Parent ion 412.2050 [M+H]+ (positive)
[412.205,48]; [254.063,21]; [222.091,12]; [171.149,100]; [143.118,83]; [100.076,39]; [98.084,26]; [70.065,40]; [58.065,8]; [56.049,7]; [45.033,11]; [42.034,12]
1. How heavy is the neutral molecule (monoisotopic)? 411.1980
2. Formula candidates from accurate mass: C23H29N3O2S (-0.8 ppm), C18H32F3N3S2 (-3.0 ppm), C20H30FN3O3S (-3.6 ppm), C16H31F5NO3P (+3.8 ppm), C15H28ClF2N7O2 (+3.9 ppm); 47 CHNOPSFCl formulas within 5 ppm
3. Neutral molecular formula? C23H29N3O2S
4. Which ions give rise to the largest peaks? 254.063 C15H12NOS+, 222.091 C15H12NO+, 171.149 C9H19N2O+, 143.118 C7H15N2O+, 100.076 C5H10NO+, 98.084 C5H10N2+, 70.065 C4H8N+, 42.034 C2H4N+
5. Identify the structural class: Organoheterocyclic compounds > Benzothiazines > Phenothiazines
6. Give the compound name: Acetophenazine
7. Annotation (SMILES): CC(=O)c1ccc2c(c1)N(CCCN1CCN(CCO)CC1)c1ccccc1S2
8. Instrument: Orbitrap ID-X, MSn scans merged into one pseudo-MS2
9. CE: NCE 20/40/45/60 merged
